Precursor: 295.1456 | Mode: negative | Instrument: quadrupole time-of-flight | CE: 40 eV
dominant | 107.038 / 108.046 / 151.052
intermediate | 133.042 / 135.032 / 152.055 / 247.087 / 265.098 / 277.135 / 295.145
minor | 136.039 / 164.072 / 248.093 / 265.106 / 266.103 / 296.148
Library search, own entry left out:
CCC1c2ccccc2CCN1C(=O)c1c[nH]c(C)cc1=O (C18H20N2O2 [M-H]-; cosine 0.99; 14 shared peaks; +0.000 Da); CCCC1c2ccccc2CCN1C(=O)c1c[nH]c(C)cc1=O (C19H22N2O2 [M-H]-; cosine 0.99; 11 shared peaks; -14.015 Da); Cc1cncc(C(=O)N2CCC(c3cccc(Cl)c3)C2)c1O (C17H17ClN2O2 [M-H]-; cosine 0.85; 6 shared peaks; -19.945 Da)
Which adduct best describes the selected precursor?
[M-H-H2O]-
Possible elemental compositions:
C18H22N2O3 (+1.3 ppm), C8H23FN8O2S (-4.6 ppm), C18H22F4 (-7.4 ppm), C12H27ClN2O5 (+8.2 ppm); 36 CHNOPSFCl formulas within 10 ppm
Which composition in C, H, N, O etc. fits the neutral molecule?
C18H22N2O3
Identify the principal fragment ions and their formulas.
265.098 C16H13N2O2-; 151.052 C7H7N2O2-; 135.032 C7H5NO2-; 133.042 C7H5N2O-; 108.046 C6H6NO-; 107.038 C6H5NO-
Which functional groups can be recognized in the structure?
amide; benzene ring; piperidine
Top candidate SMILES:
n1oc(C(=O)N2CCC(Oc3ccc(C)c(C)c3)CC2)cc1C
Compound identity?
4-(3,4-dimethylphenoxy)-1-(3-methyl-1,2-oxazole-5-carbonyl)piperidine
